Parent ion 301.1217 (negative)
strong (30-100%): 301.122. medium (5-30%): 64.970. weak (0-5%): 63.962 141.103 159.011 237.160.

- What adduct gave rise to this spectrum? [M-H]-
- What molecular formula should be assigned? C13H22N2O4S
- Which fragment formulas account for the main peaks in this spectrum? 159.011 C6H7O3S-, 64.970 HO2S-
- What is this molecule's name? N'-[2-(1,1-dioxidotetrahydro-3-thienyl)acetyl]cyclohexanecarbohydrazide
- Structure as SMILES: O=C(CC1CCS(=O)(=O)C1)NNC(=O)C1CCCCC1
- Instrument: Orbitrap ID-X
- Which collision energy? NCE 20%
